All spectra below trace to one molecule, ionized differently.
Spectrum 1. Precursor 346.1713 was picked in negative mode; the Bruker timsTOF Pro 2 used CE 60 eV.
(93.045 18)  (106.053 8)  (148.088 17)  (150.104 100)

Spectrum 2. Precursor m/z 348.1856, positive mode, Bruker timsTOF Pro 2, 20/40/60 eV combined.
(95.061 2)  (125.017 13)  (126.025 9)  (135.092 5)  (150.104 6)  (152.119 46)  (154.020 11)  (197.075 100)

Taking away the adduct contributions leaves 347.1786 from 346.1713 as [M-H]-, 347.1783 from 348.1856 as [M+H]+.
Question: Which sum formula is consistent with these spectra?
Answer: C17H25N5OS
Question: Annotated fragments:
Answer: from the [M+H]+ precursor, 197.075 C9H13N2OS+; 152.119 C8H14N3+; 150.104 C8H12N3+; 126.025 C5H6N2S+; 125.017 C5H5N2S+
Question: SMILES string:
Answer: Cc1nc(CC(C)C)c(NC(=O)N2CCC(c3c[nH]cn3)CC2)s1
